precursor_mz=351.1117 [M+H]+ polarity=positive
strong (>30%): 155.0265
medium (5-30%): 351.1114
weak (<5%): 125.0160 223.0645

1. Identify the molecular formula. C17H19ClN2O4
2. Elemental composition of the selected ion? C17H20ClN2O4+
3. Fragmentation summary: 155.0265 C8H8ClO+
4. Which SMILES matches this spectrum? COc1cc(Cl)ccc1Cn1cc(C2OCCCC2C(=O)O)cn1
5. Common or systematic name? (2R,3R)-2-{1-[(4-chloro-2-methoxyphenyl)methyl]-1H-pyrazol-4-yl}oxane-3-carboxylic acid
6. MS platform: Bruker timsTOF Pro 2
7. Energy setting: 20 eV
